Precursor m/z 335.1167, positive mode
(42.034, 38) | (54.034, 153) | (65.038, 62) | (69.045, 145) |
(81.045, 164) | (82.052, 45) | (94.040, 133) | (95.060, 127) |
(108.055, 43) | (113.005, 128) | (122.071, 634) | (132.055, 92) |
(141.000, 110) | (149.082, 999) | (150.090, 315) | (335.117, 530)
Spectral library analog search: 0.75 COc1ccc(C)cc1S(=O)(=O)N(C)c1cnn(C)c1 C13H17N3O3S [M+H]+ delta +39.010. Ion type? [M+H]+. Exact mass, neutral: 334.1100. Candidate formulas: C9H19N8O2PS (+1.5 ppm), C15H18N4O3S (-1.6 ppm), C15H15F5N2O (-3.1 ppm); 36 CHNOPSFCl formulas within 5 ppm. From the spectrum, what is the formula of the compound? C15H18N4O3S. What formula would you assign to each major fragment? 150.090 C7H10N4+; 149.082 C7H9N4+; 141.000 C6H5O2S+; 132.055 C7H6N3+; 122.071 C6H8N3+; 113.005 C5H5OS+; 108.055 C5H6N3+; 65.038 C5H5+. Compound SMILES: CCOc1ccccc1S(=O)(=O)NCCn1ccn2nccc12. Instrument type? Orbitrap ID-X, MSn scans merged into one pseudo-MS2. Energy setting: merged NCE 20/30/40/60.
